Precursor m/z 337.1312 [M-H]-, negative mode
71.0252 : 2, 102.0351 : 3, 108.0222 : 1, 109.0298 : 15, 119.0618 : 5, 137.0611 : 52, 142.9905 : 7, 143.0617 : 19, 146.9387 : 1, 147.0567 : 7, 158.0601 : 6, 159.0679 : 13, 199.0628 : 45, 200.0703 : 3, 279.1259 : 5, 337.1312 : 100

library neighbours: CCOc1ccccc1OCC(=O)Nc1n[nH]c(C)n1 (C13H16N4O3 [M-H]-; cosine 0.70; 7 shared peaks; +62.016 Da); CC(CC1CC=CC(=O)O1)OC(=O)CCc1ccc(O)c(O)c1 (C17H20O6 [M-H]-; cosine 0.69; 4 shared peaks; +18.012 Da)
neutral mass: 338.1379
formula: C18H18N4O3
fragments: 199.0628 C10H7N4O-, 159.0679 C8H7N4-, 143.0617 C9H7N2-, 137.0611 C8H9O2-, 109.0298 C6H5O2-
groups: amide; benzene ring
smiles: CCOc1ccccc1OCC(=O)NN=C1N=C(N)c2ccccc21
instrument: Orbitrap ID-X
collision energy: NCE 20%
